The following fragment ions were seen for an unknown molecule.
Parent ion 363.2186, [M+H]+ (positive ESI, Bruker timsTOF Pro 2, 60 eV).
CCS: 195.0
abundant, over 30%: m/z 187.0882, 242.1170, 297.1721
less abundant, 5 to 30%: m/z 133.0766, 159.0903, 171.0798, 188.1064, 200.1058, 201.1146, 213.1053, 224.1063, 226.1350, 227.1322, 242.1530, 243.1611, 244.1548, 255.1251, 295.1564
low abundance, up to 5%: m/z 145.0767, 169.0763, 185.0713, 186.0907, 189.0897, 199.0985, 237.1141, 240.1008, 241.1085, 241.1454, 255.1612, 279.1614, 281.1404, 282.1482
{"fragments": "297.1721 C17H21N4O+, 295.1564 C17H19N4O+, 255.1251 C14H15N4O+, 243.1611 C14H19N4+, 242.1170 C13H14N4O+, 226.1350 C14H16N3+, 201.1146 C11H13N4+, 200.1058 C13H14NO+", "formula": "C22H26N4O", "groups": "amide; benzene ring", "smiles": "Cc1ccc(-c2nnc3n2CCCCC3)cc1NC(=O)C1CC2C=CC1C2", "name": "N-(2-methyl-5-{5H,6H,7H,8H,9H-[1,2,4]triazolo[4,3-a]azepin-3-yl}phenyl)bicyclo[2.2.1]hept-5-ene-2-carboxamide"}
